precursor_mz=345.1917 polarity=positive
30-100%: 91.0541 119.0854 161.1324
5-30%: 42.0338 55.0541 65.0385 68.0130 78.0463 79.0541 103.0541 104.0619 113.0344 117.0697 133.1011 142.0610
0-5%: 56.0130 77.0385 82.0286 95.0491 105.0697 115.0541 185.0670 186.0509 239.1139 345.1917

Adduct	[M+H]+
Neutral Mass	344.1848
Formula	C18H24N4O3
Precursor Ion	C18H25N4O3+
Smiles	CCc1ccc(C(NC(=O)N2CC3(C2)NC(=O)NC3=O)C(C)C)cc1
Instrument	Orbitrap ID-X, MSn scans merged into one pseudo-MS2
Collision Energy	NCE 15/20/40/60 merged
